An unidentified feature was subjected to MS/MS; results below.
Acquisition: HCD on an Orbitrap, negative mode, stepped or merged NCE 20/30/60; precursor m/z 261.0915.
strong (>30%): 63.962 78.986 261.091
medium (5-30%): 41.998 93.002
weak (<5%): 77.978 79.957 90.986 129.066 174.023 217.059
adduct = [M-H]-
neutral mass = 262.0987
neutral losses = C4H9NO (morpholine) to 174.023
diagnostic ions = 41.998 = cyanate
formula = C10H18N2O4S
groups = urea; morpholine
smiles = C1CN(C(=O)NC2CCCS(=O)(=O)C2)CCO1
